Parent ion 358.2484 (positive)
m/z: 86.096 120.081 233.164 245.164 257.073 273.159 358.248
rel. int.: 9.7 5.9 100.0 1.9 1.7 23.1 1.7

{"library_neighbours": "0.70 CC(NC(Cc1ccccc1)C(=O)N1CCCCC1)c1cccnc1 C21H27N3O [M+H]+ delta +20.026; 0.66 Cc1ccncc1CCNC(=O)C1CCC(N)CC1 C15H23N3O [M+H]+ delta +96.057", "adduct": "[M+H]+", "candidate_formulas": "C18H35ClF3N (+0.3 ppm), C16H32ClN7 (+1.0 ppm), C21H31N3O2 (-1.4 ppm), C14H28FN9O (+2.9 ppm), C18H32FN3O3 (-4.6 ppm); 11 CHNOPSFCl formulas within 5 ppm", "formula": "C21H31N3O2", "fragments": "273.159 C16H21N2O2+; 233.164 C14H21N2O+; 120.081 C8H10N+; 86.096 C5H12N+", "neutral_losses": "C5H11N (piperidine) to 273.159", "smiles": "O=C(NC1CCCCC1)NC(Cc1ccccc1)C(=O)N1CCCCC1", "instrument": "Orbitrap ID-X", "collision_energy": "NCE 15"}
